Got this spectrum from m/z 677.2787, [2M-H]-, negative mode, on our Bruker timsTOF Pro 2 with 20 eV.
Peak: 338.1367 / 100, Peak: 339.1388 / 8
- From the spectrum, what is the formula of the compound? C15H21N3O6
- Key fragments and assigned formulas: 338.1367 C15H20N3O6-
